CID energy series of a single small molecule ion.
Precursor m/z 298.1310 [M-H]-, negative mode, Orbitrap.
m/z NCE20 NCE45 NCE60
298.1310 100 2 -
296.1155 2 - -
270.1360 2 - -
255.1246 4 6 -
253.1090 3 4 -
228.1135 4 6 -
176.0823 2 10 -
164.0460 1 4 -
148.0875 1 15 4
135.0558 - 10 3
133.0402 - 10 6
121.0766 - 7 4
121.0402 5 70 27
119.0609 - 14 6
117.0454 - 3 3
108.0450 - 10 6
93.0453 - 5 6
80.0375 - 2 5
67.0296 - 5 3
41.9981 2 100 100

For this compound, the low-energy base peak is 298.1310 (C15H16N5O2-) and the high-energy base peak is 41.9981 (CNO-).
{"fragments": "176.0823 C9H10N3O-, 148.0875 C8H10N3-, 133.0402 C7H5N2O-, 121.0402 C6H5N2O-, 119.0609 C7H7N2-, 41.9981 CNO-", "formula": "C15H17N5O2", "smiles": "NC(=O)c1ccc(C(=O)N2CCCC(c3ncc[nH]3)C2)cn1", "name": "5-[3-(1H-imidazol-2-yl)piperidine-1-carbonyl]pyridine-2-carboxamide"}
